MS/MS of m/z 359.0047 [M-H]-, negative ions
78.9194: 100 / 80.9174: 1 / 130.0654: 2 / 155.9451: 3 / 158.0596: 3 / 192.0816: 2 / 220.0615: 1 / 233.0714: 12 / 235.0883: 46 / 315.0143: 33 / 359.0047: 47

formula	C16H13BrN2O3
neutral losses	CO2 (carbon dioxide) to 315.0143
smiles	O=C(O)C1Cc2ccccc2CN1C(=O)c1cncc(Br)c1
name	2-(5-bromopyridine-3-carbonyl)-1,2,3,4-tetrahydroisoquinoline-3-carboxylic acid
instrument	Bruker timsTOF Pro 2
collision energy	20/40/60 eV combined
ccs	175.9
